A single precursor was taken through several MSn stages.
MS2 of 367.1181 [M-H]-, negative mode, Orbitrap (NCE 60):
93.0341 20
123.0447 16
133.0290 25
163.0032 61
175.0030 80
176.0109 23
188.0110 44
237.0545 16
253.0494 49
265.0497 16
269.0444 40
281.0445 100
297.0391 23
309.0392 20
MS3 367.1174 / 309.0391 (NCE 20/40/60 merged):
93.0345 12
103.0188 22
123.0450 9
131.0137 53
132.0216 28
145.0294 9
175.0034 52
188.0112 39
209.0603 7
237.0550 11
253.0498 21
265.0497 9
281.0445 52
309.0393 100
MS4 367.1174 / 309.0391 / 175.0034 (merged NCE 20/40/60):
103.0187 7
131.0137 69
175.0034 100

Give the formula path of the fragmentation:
C21H19O6-, minus C4H10 gives C17H9O6-, minus C8H6O2 gives C9H3O4-
Q: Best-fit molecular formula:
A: C21H20O6
Q: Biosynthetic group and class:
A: Shikimates and Phenylpropanoids; Flavonoids; Flavonols
Q: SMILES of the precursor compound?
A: COc1ccc(-c2oc3c(CC=C(C)C)c(O)cc(O)c3c(=O)c2O)cc1
Q: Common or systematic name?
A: Icaritin
Q: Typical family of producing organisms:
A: Berberidaceae
